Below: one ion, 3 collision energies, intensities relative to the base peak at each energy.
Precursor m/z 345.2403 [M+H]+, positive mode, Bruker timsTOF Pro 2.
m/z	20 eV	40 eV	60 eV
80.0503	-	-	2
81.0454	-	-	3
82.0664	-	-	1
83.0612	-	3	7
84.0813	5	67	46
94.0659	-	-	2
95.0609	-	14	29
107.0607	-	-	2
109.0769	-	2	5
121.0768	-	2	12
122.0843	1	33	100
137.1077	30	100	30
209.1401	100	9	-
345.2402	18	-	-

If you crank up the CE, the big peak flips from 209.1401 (C10H17N4O+) to 122.0843 (C7H10N2+).
Annotated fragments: 209.1401 C10H17N4O+; 137.1077 C8H13N2+; 122.0843 C7H10N2+; 121.0768 C7H9N2+; 95.0609 C5H7N2+; 84.0813 C5H10N+
Suggest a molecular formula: C18H28N6O
Resolved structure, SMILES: CNC(=O)c1ccn(C2CCCN(Cc3c[nH]nc3C(C)(C)C)C2)n1
